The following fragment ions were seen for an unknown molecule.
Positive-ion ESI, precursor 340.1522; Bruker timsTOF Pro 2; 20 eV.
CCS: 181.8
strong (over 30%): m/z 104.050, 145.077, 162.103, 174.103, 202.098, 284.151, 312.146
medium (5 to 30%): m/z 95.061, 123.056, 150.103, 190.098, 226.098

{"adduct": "[M+H]+", "formula": "C16H17N7O2", "smiles": "CC(C(=O)NCc1nc(C2CC2)no1)n1nnc(-c2ccccc2)n1"}
